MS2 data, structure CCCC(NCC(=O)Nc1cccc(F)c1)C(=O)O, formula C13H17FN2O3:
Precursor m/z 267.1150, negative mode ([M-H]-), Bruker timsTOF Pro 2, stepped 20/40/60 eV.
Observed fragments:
(110.042, 1000) = C6H5FN-
(267.116, 950) = C13H16FN2O3-
(223.126, 392) = C12H16FN2O-
(150.036, 271) = C8H5FNO-
(167.063, 269) = C8H8FN2O-
(128.071, 186) = C6H10NO2-
(221.109, 165) = C12H14FN2O-
(165.047, 125) = C8H6FN2O-
(90.035, 108) = C6H4N-
(112.076, 71) = C6H10NO-
(156.066, 70) = C7H10NO3-
(101.061, 64) = C5H9O2-
(114.055, 26) = C5H8NO2-
Collision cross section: 161.2
